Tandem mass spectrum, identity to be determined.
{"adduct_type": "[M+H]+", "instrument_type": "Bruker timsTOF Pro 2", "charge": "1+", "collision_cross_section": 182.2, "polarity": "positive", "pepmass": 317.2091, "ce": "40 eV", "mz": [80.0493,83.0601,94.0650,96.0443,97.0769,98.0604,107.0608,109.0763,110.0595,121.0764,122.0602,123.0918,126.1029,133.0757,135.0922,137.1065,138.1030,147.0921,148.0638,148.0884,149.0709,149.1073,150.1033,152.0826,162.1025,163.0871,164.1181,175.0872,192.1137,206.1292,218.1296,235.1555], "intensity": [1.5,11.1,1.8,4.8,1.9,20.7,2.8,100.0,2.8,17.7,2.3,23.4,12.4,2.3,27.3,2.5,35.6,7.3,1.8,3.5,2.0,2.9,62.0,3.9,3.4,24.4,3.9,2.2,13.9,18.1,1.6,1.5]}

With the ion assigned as [M+H]+, the free molecule has mass 317.2091 - 1.0073 = 316.2018.
Searched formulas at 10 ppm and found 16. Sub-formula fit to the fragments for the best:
C13H25FN6O2 -1.5 ppm, 81%
C16H24N6O +2.1 ppm, 99%
C14H29N4O2P -3.1 ppm, 81%
C15H29ClN4O -3.7 ppm, 52%
C13H28N6OS -8.6 ppm, 81%
Fragment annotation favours C16H24N6O, with a +2.1 ppm error and RDBE of 8.
Here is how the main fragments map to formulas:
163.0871 C9H11N2O+, loss of C7H14N4
150.1033 C8H12N3+, loss of C8H13N3O
138.1030 C7H12N3+, loss of C9H13N3O
135.0922 C8H11N2+, loss of C8H14N4O
123.0918 C7H11N2+, loss of C9H14N4O
109.0763 C6H9N2+, loss of C10H16N4O
98.0604 C5H8NO+, loss of C11H17N5
Which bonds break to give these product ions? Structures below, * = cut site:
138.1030 *NCC(*)c1cnn(C)c1C
123.0918 *CC(*)c1cnn(C)c1C
109.0763 *CCn1cc(C)cn1
98.0604 *C(=O)C1CNCC1*
What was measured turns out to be Cc1cnn(CCNC(=O)C2CNCC2c2cnn(C)c2C)c1, i.e. C16H24N6O.
